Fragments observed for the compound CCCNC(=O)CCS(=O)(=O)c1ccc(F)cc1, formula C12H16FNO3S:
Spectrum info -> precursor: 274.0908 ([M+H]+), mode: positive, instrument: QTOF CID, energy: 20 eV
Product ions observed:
intense, over 30%: [142.997 [C6H4FOS+], 114.092 [C6H12NO+]]
moderate, 5 to 30%: [274.091 [C12H17FNO3S+], 215.018 [C9H8FO3S+]]
faint, up to 5%: [161.007 [C6H6FO2S+]]
